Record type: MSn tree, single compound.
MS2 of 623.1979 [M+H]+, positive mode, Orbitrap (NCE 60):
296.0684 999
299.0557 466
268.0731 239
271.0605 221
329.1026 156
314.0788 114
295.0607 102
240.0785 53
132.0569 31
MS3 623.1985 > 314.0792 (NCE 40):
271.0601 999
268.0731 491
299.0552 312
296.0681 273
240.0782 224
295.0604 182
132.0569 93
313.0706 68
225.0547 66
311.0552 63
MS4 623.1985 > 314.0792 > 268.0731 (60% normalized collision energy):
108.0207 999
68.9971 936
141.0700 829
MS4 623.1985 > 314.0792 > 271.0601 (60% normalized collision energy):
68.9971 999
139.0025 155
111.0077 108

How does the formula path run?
C29H35O15+ -(C12H21O9)-> C17H14O6+ -(CH2O2)-> C16H12O4+
C29H35O15+ -(C12H21O9)-> C17H14O6+ -(C2H3O)-> C15H11O5+
formula	C29H34O15
class	Phenylpropanoids and polyketides > Isoflavonoids > Isoflavonoid O-glycosides
smiles	COc1ccc(-c2coc3c(OC)c(OC)cc(OC4OC(CO)C(O)C(O)C4OC4OCC(O)C(O)C4O)c3c2=O)cc1
